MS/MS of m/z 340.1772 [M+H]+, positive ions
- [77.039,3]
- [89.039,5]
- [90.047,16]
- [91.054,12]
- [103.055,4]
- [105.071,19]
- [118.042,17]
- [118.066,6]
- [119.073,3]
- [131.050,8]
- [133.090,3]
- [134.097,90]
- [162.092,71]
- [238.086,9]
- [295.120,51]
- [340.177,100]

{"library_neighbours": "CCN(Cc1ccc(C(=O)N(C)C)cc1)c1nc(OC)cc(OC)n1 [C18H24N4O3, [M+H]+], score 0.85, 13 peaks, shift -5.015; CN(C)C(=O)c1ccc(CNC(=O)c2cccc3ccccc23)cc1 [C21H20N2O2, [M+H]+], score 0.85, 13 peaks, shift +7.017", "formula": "C18H21N5O2", "fragments": "295.120 C16H15N4O2+, 162.092 C10H12NO+, 134.097 C9H12N+, 131.050 C9H7O+, 118.066 C8H8N+, 118.042 C6H4N3+, 91.054 C7H7+, 90.047 C7H6+", "smiles": "CCN(Cc1ccc(C(=O)N(C)C)cc1)c1ncnc2onc(C)c12", "name": "4-{[ethyl({3-methyl-[1,2]oxazolo[5,4-d]pyrimidin-4-yl})amino]methyl}-N,N-dimethylbenzamide", "instrument": "Bruker timsTOF Pro 2", "collision_energy": "stepped 20/40/60 eV", "ccs": "189.1"}
